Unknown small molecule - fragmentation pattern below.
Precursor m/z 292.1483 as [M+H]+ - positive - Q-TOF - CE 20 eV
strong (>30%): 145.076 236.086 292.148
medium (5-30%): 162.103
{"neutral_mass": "291.1405", "precursor_ion": "C15H22N3OS+", "formula": "C15H21N3OS", "smiles": "CC(NC(=O)CSC(C)(C)C)c1nc2ccccc2[nH]1"}
